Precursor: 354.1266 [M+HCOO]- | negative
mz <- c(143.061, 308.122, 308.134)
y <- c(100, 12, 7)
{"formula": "C18H16FN3O", "fragments": "308.122 C18H15FN3O-; 143.061 C9H7N2-", "groups": "amide; benzene ring; imidazole; aryl fluoride", "smiles": "Cc1cc(CNC(=O)c2ccc(-n3ccnc3)cc2)ccc1F", "instrument": "Bruker timsTOF Pro 2", "collision_energy": "40 eV", "ccs": "190.3"}
